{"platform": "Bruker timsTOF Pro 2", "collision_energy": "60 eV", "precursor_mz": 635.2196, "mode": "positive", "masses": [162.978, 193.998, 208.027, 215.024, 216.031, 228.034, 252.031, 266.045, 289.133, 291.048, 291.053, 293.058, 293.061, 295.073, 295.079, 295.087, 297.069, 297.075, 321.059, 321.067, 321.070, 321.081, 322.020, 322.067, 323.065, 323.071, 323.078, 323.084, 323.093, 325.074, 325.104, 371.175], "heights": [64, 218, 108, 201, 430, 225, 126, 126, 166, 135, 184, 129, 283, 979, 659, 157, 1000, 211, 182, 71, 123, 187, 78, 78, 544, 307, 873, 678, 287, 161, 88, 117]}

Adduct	[2M+Na]+
Formula	C14H18N4O2S
